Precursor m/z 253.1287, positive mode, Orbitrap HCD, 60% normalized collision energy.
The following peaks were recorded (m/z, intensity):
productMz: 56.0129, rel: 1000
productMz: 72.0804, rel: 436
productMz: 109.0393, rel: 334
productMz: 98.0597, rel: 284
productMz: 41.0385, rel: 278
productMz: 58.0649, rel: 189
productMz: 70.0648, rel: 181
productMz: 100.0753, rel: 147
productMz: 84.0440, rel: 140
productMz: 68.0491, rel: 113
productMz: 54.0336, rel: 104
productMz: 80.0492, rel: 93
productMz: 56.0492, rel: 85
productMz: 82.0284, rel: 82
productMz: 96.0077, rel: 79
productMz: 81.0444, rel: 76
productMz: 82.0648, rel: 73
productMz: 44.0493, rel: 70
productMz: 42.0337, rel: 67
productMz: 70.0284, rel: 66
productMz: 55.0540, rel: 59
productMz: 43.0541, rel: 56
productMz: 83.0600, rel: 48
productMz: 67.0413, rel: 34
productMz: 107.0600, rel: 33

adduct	[M+H]+
formula	C11H16N4O3
smiles	C1C(c2nc(C3CC3)no2)OC(C)CN1C(N)=O
